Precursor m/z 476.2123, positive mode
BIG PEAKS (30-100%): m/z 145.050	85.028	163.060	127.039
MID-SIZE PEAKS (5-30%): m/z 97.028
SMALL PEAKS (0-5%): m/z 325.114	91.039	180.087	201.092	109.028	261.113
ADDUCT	[M+NH4]+
NEUTRAL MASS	458.1788
CANDIDATE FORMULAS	C15H31FN6O5S2 (+0.7 ppm), C21H30O11 (-0.7 ppm), C19H36Cl2N2O4S (+2.6 ppm), C21H34Cl2F2O4 (-3.8 ppm), C25H30O6S (+4.7 ppm); 113 CHNOPSFCl formulas within 5 ppm
FORMULA	C21H30O11
SMILES	C=CCc1ccc(OC2OC(COC3OC(CO)C(O)C(O)C3O)C(O)C(O)C2O)cc1
NAME	2-(hydroxymethyl)-6-[[3,4,5-trihydroxy-6-(4-prop-2-enylphenoxy)oxan-2-yl]methoxy]oxane-3,4,5-triol
INSTRUMENT	Orbitrap ID-X
COLLISION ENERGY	20% (normalized)
